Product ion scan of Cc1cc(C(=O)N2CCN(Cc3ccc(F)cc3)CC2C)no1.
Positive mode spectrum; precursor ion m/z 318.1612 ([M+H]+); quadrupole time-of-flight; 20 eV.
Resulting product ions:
over 30%:
109.045 [C7H6F+] 208.109 [C10H14N3O2+] 318.162 [C17H21FN3O2+]
5 to 30%:
127.088 [C6H11N2O+]
up to 5%:
180.114
Collision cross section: 178.2
